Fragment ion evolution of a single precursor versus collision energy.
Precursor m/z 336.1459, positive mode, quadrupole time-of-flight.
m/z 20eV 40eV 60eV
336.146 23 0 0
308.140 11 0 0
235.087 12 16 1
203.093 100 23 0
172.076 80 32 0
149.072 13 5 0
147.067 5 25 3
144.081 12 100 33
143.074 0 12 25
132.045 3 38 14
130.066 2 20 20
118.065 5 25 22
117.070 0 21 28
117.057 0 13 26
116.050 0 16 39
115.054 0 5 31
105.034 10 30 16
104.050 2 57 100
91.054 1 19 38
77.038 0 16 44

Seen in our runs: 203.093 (C10H11N4O+) tops the low-energy scan, 104.050 (C7H6N+) tops the high-energy scan.
Selected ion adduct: [M+H]+
What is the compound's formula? C18H17N5O2
Please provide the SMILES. OC(COc1cccc2[nH]ccc12)Cn1nnc(-c2ccccc2)n1
